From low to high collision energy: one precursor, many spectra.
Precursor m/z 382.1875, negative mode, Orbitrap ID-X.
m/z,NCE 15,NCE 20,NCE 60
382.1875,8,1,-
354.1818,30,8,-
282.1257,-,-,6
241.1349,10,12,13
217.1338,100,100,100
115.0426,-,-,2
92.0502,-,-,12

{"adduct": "[M-H]-", "fragments": "217.1338 C13H17N2O-, 92.0502 C6H6N-", "formula": "C20H25N5O3", "smiles": "O=C(Nc1ccc(C(=O)N2CCCCCC2)cc1)c1cn(C2CCOC2)nn1"}
